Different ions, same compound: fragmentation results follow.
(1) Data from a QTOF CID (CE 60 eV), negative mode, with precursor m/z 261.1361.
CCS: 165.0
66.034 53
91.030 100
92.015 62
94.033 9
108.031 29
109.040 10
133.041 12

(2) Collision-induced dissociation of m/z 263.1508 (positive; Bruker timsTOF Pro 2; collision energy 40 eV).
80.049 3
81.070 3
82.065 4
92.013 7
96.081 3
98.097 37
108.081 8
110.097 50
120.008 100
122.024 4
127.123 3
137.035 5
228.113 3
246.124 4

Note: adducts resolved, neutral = 262.1434 from 261.1361 as [M-H]-, 262.1435 from 263.1508 as [M+H]+.
Deduce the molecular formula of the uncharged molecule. C13H18N4O2. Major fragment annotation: from the [M+H]+ precursor, 120.008 C6H2NO2+; 110.097 C7H12N+; 108.081 C7H10N+; 98.097 C6H12N+; 92.013 C5H2NO+. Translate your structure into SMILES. NC(=O)c1ccc(C(=O)NC2(C3CCNC3)CC2)[nH]1.
